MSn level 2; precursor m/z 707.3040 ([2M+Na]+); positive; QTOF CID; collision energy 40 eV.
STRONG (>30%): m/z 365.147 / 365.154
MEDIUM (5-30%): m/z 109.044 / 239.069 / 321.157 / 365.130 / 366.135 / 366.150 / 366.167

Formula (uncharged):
C19H22N2O4
What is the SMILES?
Cc1noc(C)c1N(C)C(=O)CC1(C(=O)O)CCCc2ccccc21
